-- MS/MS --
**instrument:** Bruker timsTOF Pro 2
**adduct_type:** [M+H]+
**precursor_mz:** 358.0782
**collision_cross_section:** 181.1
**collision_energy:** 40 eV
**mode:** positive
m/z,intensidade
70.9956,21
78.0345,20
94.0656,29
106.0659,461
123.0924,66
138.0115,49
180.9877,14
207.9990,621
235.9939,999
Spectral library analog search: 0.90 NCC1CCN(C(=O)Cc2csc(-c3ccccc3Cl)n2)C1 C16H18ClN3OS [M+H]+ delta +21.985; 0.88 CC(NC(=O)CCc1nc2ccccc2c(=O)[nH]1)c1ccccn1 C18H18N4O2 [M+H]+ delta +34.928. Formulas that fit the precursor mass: C18H16ClN3OS (+1.9 ppm), C17H16N3O2PS (+2.4 ppm), C9H20N5O4PS2 (+4.2 ppm), C11H10F3N9S (-6.4 ppm), C13H18F3NO3S2 (+8.1 ppm); 116 CHNOPSFCl formulas within 10 ppm. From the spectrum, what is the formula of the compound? C18H16ClN3OS. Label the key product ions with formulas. 235.9939 C11H7ClNOS+, 207.9990 C10H7ClNS+, 106.0659 C7H8N+. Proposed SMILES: O=C(Cc1csc(-c2ccccc2Cl)n1)NCCc1ccccn1. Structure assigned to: 2-[2-(2-chlorophenyl)-1,3-thiazol-4-yl]-N-[2-(pyridin-2-yl)ethyl]acetamide.
